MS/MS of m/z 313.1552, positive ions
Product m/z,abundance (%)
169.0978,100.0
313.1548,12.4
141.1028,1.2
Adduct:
[M+H]+
Give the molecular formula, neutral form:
C18H20N2O3
Parent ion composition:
C18H21N2O3+
Annotated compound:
1-ethyl-4-[2-(naphthalen-2-yloxy)ethyl]piperazine-2,3-dione
Molecular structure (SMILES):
O=C1C(=O)N(CC)CCN1CCOc1ccc2ccccc2c1
MS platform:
Bruker timsTOF Pro 2
Energy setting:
20 eV
Collision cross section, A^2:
166.1
